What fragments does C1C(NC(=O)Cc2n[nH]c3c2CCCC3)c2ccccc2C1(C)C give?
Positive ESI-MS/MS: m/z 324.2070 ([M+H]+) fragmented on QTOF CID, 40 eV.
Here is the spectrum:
strong (>30%): 135.092 145.102
medium (5-30%): 91.055 105.071 117.071 130.079 163.088
weak (<5%): 115.055 143.087 180.114
